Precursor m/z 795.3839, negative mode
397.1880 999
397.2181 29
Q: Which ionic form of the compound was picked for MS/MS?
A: [2M-H]-
Q: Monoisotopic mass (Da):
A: 398.1954
Q: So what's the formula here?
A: C21H26N4O4
Q: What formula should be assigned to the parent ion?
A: C42H51N8O8-
Q: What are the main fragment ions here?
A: 397.1880 C21H25N4O4-
Q: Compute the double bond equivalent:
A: 11
Q: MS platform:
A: Bruker timsTOF Pro 2
Q: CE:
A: 20 eV
Q: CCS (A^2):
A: 286.7
